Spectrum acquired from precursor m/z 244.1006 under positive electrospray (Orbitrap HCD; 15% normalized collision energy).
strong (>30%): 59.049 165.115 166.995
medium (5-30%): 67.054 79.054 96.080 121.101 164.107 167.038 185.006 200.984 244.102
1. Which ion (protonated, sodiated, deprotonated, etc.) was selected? [M+H-H2O]+
2. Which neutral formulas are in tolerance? C11H19NO4S (+1.6 ppm), C6H14F3N5O3 (-3.8 ppm), C13H21Cl2N (-4.7 ppm); 9 CHNOPSFCl formulas within 5 ppm
3. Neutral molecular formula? C11H19NO4S
4. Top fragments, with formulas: 165.115 C10H15NO+, 164.107 C10H14NO+, 96.080 C6H10N+, 79.054 C6H7+, 59.049 C3H7O+
5. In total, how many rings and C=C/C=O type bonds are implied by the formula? 3
